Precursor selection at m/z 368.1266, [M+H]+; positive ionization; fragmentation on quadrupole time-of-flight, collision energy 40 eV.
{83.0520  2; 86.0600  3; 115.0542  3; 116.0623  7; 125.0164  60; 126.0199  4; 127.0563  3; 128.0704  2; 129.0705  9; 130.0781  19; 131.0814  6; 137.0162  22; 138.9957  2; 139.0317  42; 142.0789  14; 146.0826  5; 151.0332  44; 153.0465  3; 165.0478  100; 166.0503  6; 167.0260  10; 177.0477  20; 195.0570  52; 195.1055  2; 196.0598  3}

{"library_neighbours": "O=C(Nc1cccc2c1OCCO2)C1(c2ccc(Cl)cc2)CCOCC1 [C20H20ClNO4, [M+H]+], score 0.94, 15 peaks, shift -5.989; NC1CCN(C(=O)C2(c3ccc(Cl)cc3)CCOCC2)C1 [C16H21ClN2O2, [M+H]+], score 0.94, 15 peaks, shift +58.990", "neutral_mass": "367.1187", "formula": "C18H22ClNO5", "fragments": "195.0570 C11H12ClO+; 177.0477 C11H10Cl+; 165.0478 C10H10Cl+; 151.0332 C9H8Cl+; 139.0317 C8H8Cl+; 137.0162 C8H6Cl+; 130.0781 C10H10+; 125.0164 C7H6Cl+", "name": "2-{4-[4-(4-chlorophenyl)oxane-4-carbonyl]morpholin-2-yl}acetic acid", "smiles": "O=C(O)CC1CN(C(=O)C2(c3ccc(Cl)cc3)CCOCC2)CCO1"}
